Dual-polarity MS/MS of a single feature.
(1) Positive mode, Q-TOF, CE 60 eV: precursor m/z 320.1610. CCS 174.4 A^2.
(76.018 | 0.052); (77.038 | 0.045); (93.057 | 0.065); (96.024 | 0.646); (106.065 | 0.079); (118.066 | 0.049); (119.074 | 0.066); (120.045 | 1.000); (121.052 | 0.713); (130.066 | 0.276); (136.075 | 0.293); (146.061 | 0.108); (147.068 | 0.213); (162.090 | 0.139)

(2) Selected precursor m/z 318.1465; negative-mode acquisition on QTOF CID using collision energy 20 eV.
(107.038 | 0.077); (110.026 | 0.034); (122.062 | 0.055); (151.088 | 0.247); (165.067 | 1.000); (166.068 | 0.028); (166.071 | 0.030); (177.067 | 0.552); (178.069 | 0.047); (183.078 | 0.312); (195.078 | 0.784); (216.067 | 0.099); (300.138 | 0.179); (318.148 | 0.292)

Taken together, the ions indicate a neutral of 319.1537 from 320.1610 as [M+H]+; 319.1538 from 318.1465 as [M-H]-.
Question: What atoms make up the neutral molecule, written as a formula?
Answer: C16H21N3O4
Question: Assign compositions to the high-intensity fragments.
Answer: from the [M-H]- precursor, 195.078 C9H11N2O3-; 183.078 C8H11N2O3-; 177.067 C9H9N2O2-; 165.067 C8H9N2O2-; 151.088 C8H11N2O-
Question: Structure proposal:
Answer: COc1ccccc1N1CC(C(=O)NC(C)(C)C(N)=O)CC1=O
